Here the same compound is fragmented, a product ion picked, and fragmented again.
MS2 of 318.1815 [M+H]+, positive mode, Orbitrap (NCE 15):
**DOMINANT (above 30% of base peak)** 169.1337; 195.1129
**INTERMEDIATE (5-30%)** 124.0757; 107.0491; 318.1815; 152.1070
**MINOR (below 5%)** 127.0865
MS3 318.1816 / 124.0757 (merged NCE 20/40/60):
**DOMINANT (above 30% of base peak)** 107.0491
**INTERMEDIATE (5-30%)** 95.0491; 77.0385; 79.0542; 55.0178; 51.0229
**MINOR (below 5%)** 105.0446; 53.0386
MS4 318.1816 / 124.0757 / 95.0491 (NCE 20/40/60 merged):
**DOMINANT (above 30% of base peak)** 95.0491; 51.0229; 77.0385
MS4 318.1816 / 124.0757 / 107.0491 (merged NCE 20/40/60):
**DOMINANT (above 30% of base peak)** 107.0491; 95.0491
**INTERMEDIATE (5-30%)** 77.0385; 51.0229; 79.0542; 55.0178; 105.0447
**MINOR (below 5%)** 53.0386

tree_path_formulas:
C17H24N3O3+, minus C10H14N2O2 gives C7H10NO+, minus CH3N gives C6H7O+
C17H24N3O3+, minus C10H14N2O2 gives C7H10NO+, minus H3N gives C7H7O+
FORMULA: C17H23N3O3
SMILES: C1CC1C(=O)N1CCC(NC(=O)NCc2cccc(O)c2)CC1
